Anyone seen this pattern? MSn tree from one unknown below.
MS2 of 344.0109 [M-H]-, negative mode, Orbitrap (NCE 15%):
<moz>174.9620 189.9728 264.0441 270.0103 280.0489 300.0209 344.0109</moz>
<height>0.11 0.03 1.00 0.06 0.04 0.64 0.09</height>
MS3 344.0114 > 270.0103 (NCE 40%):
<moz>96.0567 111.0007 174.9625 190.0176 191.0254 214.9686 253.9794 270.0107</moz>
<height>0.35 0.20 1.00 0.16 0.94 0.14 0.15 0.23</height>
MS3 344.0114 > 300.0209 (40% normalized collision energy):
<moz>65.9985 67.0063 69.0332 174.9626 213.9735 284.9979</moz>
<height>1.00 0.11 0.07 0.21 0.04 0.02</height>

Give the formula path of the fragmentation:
C12H11ClN3O5S- -(C2H2O3)-> C10H9ClN3O2S-
C12H11ClN3O5S- -(CO2)-> C11H11ClN3O3S-
Q: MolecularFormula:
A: C12H12ClN3O5S
Q: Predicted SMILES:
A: COc1cc(NS(=O)(=O)c2ccc(C(=O)O)c(Cl)c2)nn1C
